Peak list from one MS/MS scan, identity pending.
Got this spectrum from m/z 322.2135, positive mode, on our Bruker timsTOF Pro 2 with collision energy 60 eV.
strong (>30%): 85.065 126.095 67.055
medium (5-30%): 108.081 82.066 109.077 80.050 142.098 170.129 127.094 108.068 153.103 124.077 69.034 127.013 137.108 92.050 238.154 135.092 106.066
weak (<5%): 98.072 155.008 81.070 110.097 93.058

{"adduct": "[M+H]+", "formula": "C17H27N3O3", "smiles": "C1CCC(OCCN2CCC(c3noc(C4CC4)n3)CC2)OC1"}
